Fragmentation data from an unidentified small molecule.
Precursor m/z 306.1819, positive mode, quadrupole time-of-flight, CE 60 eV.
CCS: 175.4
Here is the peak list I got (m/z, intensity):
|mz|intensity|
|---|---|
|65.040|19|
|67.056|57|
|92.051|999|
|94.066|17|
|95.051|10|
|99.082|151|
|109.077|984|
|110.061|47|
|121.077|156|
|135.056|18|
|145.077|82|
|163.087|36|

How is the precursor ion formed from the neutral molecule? [M+H]+
Annotate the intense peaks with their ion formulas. 163.087 C9H11N2O+; 145.077 C9H9N2+; 121.077 C7H9N2+; 110.061 C6H8NO+; 109.077 C6H9N2+; 99.082 C6H11O+; 92.051 C6H6N+; 67.056 C5H7+
What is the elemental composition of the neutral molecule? C16H23N3O3
Compound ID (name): 3-{[1-(methoxymethyl)cyclobutyl]formamido}-N-(6-methylpyridin-2-yl)propanamide
Structure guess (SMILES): COCC1(C(=O)NCCC(=O)Nc2cccc(C)n2)CCC1
